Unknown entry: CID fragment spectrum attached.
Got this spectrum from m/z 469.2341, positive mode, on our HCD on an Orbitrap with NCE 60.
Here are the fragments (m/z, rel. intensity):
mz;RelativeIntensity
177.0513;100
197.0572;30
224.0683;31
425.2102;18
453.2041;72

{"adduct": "[M+H]+", "formula": "C27H28N6O2", "smiles": "COc1ccc(-c2nc3ccc(-c4nc5ccc(N6CCN(C)CC6)cc5[nH]4)cc3[nH]2)cc1OC"}
